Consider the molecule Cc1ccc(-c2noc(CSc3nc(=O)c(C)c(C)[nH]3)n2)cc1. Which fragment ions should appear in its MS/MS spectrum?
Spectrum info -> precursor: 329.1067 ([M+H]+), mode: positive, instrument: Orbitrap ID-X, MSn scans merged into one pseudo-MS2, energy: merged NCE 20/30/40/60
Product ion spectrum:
strong (>30%): 197.0377 169.0428 110.0598
medium (5-30%): 329.1067 69.0333 56.0494 55.0541
weak (<5%): 140.0164 71.9901
